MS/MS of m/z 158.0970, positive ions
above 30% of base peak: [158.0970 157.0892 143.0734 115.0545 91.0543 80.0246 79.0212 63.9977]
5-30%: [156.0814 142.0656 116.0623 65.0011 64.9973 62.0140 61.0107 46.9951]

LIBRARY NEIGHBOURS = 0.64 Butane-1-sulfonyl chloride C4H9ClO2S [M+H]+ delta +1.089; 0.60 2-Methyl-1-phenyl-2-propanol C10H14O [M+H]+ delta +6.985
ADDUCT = [M+H]+
CANDIDATE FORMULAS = C8H12FNO (-3.6 ppm), C11H11N (+3.7 ppm)
FORMULA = C11H11N
CLASS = Organoheterocyclic compounds / Quinolines and derivatives
SMILES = Cc1ccc2nc(C)ccc2c1
NAME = 2,6-DIMETHYLQUINOLINE
INSTRUMENT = Orbitrap ID-X
COLLISION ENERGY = NCE 60
